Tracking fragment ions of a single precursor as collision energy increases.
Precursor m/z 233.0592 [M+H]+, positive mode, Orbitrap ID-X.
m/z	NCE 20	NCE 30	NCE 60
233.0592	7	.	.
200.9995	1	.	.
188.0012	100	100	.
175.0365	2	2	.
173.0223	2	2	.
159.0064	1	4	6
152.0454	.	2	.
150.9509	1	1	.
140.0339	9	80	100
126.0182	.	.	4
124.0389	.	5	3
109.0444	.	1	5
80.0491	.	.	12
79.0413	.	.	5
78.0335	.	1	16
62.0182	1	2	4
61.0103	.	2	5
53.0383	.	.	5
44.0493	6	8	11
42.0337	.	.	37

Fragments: 188.0012 C6H6NO4S+; 80.0491 C5H6N+; 78.0335 C5H4N+; 44.0493 C2H6N+; 42.0337 C2H4N+
Formula: C8H12N2O4S
Smiles: S(=O)(=O)(c1cc(C(=O)O)n(C)c1)N(C)C
